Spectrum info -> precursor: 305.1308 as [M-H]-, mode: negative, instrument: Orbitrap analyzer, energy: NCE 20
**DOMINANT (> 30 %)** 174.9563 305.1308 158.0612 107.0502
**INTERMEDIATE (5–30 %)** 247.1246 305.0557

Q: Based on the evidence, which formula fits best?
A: C19H18N2O2
